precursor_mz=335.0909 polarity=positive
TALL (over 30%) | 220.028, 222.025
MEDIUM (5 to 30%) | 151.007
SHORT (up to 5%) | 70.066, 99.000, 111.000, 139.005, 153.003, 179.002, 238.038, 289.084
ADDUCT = [M+H]+
NEUTRAL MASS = 334.0833
FORMULA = C15H15ClN4O3
FRAGMENTS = 220.028 C10H7ClN3O+
SMILES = c1(C(=O)N2CCCC2C(=O)O)nc(C)n(-c2ccc(Cl)cc2)n1
INSTRUMENT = Bruker timsTOF Pro 2
COLLISION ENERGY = 40 eV
CCS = 176.6
